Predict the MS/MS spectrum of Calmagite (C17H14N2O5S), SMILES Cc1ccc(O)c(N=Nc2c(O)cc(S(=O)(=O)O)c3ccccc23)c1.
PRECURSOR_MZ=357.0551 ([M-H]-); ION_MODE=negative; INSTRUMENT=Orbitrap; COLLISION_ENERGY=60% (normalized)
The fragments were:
mz:63.962; rel:999; id:O2S- / mz:79.957; rel:54; id:O3S- / mz:102.035; rel:20; id:C7H4N- / mz:122.061; rel:21 / mz:144.045; rel:25 / mz:159.045; rel:24 / mz:170.025; rel:75 / mz:172.040; rel:963 / mz:194.004; rel:35; id:C9H6O3S- / mz:236.002; rel:51; id:C10H6NO4S-
